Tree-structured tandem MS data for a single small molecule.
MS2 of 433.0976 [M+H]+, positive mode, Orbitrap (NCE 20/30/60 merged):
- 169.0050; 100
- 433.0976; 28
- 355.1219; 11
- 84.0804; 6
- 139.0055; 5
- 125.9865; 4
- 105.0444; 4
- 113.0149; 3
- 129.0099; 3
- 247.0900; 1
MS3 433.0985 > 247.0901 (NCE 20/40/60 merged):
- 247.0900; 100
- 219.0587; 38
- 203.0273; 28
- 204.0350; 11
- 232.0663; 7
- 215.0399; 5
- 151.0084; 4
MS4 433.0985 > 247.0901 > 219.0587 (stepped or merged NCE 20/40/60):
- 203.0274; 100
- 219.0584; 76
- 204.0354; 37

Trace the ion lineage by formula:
C21H22ClN2O4S+ -(C8H7ClO3)-> C13H15N2OS+ -(C2H4)-> C11H11N2OS+
Provide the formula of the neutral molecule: C21H21ClN2O4S. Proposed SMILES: COc1ccc(Cl)cc1C(=O)N(CC1CCCO1)c1nc2c(OC)cccc2s1.
